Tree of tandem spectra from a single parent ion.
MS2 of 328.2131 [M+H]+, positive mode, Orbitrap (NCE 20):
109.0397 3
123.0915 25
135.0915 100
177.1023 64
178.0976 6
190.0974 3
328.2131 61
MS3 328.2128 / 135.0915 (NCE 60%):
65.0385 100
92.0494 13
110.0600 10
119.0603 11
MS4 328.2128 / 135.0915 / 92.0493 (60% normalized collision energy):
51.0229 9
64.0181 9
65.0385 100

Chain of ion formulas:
C18H26N5O+, minus C10H15N3O gives C8H11N2+, minus C2H5N gives C6H6N+
Top-ranked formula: C18H25N5O. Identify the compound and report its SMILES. Cc1c(C(=O)NCc2ncccc2N(C)C)cnn1C1CCCC1.
